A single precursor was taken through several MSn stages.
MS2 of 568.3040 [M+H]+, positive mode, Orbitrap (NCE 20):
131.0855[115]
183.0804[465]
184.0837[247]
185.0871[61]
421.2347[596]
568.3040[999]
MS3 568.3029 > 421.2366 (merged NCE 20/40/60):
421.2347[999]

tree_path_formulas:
C32H38N7O3+ -(C9H9NO)-> C23H29N6O2+
1. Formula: C32H37N7O3
2. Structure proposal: COc1ccc(N(C(=O)Nc2c(C)cccc2C)c2cc(Nc3ccc(N4CCN(C)CC4)cc3)ncn2)c(OC)c1
3. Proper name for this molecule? HG-9-91-01
